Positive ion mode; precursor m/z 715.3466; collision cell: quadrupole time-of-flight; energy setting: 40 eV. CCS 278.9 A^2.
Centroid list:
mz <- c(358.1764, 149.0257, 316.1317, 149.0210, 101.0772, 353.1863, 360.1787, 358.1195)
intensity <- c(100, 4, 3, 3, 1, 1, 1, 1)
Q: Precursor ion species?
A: [2M+H]+
Q: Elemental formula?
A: C19H23N3O4
Q: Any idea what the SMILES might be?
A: CC(C)n1cc(C2CN(C(=O)c3ccc4c(c3)OCO4)CC2CO)cn1
Q: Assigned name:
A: [(3S,4R)-1-(1,3-dioxaindane-5-carbonyl)-4-[1-(propan-2-yl)-1H-pyrazol-4-yl]pyrrolidin-3-yl]methanol
